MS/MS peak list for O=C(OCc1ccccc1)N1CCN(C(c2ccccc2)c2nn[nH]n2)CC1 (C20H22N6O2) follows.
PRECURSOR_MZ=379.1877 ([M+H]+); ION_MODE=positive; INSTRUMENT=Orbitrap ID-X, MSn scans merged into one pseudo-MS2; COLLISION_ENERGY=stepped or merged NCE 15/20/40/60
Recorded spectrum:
|mass/charge|rel_int|ion|
|---:|---:|---:|
|51.0229|6|C4H3+|
|65.0384|10||
|77.0384|5|C6H5+|
|84.0680|3|C4H8N2+|
|91.0540|100|C7H7+|
|95.0489|11||
|103.0540|12|C8H7+|
|105.0444|4||
|105.0697|2||
|115.0540|3|C9H7+|
|131.0601|20||
|175.1229|9|C11H15N2+|
|177.1386|9|C11H17N2+|
|178.0776|3||
|219.1128|17|C12H15N2O2+|
|221.1285|11|C12H17N2O2+|
|265.1699|5|C18H21N2+|
|287.1253|2|C13H15N6O2+|
|309.1598|35|C19H21N2O2+|
|379.1875|12|C20H23N6O2+|
